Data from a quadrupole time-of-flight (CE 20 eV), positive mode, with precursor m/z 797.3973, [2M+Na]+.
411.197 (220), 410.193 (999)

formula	C22H29NO5
